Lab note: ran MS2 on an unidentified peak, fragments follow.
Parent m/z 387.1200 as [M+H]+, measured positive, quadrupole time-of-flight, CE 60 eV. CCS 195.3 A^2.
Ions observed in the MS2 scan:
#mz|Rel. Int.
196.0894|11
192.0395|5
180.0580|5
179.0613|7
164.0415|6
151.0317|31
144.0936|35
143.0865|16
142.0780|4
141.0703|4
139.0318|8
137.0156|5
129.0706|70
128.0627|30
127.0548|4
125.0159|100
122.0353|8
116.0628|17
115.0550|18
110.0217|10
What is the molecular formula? C17H18ClF3N4O. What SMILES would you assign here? O=C(Nc1cnn(CC(F)(F)F)c1)N1CCC(c2cccc(Cl)c2)CC1.
